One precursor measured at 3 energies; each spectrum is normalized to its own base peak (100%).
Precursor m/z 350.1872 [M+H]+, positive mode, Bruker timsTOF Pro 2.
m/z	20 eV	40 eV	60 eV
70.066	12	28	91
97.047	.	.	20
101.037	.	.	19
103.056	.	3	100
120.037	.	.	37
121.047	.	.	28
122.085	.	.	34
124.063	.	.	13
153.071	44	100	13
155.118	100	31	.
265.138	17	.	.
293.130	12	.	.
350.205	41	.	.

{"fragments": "293.130 C15H18FN2O3+; 155.118 C8H15N2O+; 153.071 C9H10FO+; 124.063 C6H8N2O+; 120.037 C8H5F+; 101.037 C8H5+; 97.047 C6H6F+; 70.066 C4H8N+", "formula": "C18H24FN3O3", "smiles": "COc1cccc(F)c1C(C)NC(=O)N1CCCC1C(=O)NC1CC1"}
